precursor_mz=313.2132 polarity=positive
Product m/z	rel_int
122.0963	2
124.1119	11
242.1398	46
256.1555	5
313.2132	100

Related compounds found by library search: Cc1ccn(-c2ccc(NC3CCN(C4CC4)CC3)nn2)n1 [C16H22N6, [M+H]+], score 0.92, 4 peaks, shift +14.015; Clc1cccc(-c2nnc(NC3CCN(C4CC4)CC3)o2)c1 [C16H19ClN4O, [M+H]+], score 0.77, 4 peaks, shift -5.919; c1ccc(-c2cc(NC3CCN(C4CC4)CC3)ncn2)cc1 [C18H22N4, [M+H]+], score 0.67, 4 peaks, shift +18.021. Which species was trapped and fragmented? [M+H]+. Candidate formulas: C17H24N6 (-1.0 ppm), C16H28N2O4 (+3.3 ppm), C14H30F2N2OS (+3.9 ppm); 7 CHNOPSFCl formulas within 5 ppm. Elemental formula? C17H24N6. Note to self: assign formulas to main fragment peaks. 256.1555 C14H18N5+, 242.1398 C13H16N5+, 124.1119 C8H14N+. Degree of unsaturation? 9. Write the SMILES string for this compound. n1nc(NC2CCN(C3CC3)CC2)ccc1-n1nc(C)cc1C. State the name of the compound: N-(1-cyclopropylpiperidin-4-yl)-6-(3,5-dimethyl-1H-pyrazol-1-yl)pyridazin-3-amine. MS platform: Orbitrap ID-X. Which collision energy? NCE 15.
